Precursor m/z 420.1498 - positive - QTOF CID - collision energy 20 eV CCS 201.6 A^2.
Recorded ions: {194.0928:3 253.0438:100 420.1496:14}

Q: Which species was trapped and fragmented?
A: [M+H]+
Q: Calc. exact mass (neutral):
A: 419.1416
Q: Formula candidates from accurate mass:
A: C20H26N3O3PS (-1.7 ppm), C22H21N5O2S (+2.2 ppm), C19H22ClF4N3O (+9.0 ppm); 164 CHNOPSFCl formulas within 10 ppm
Q: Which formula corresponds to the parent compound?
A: C22H21N5O2S
Q: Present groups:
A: amide; benzene ring; piperidine; thiophene; pyrazole
Q: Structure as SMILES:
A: Cc1noc(C2CCCN(C(=O)c3cn(-c4ccccc4)nc3-c3cccs3)C2)n1
Q: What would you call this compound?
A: 3-(3-methyl-1,2,4-oxadiazol-5-yl)-1-[1-phenyl-3-(thiophen-2-yl)-1H-pyrazole-4-carbonyl]piperidine
